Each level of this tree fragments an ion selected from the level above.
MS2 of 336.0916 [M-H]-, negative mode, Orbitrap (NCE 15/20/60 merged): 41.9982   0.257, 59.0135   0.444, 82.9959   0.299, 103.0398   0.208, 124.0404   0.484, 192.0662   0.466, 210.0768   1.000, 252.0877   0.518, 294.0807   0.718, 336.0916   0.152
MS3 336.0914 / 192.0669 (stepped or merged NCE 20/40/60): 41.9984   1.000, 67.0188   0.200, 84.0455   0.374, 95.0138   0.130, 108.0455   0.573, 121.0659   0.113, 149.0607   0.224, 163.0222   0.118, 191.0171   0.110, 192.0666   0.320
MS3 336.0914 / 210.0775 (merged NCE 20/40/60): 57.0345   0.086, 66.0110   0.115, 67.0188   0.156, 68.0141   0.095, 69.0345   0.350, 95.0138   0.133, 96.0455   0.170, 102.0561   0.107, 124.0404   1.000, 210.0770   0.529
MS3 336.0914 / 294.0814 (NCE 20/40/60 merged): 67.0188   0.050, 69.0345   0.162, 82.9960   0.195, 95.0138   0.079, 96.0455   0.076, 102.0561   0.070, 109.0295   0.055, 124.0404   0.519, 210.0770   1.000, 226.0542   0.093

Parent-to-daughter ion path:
C16H18NO5S-, minus C6H8O2S gives C10H10NO3-
C16H18NO5S-, minus C6H6OS gives C10H12NO4-
C16H18NO5S-, minus C2H2O gives C14H16NO4S-
1. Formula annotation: C16H19NO5S
2. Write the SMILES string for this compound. CC(=O)OC(C)(C)C(=O)NCC(O)(c1ccco1)c1cccs1
